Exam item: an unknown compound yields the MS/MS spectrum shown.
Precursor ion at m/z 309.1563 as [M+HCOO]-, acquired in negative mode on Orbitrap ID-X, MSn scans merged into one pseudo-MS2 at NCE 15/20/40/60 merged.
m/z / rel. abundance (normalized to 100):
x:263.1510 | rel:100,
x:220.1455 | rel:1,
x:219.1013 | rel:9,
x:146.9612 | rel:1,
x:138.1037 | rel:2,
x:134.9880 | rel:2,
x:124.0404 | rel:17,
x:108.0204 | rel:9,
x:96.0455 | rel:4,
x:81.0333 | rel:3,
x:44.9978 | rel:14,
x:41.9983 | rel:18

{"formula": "C13H20N4O2", "smiles": "CC(C)Cn1cc(NC(=O)C2CCNC(=O)C2)cn1"}
